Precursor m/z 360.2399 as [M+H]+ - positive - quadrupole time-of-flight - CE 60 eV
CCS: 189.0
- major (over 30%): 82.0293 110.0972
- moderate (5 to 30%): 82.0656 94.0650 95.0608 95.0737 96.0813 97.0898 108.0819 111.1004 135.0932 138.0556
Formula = C19H29N5O2
Smiles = CCc1onc(C)c1C(=O)N(C)CC1CCCN(C)C1c1ccnn1C
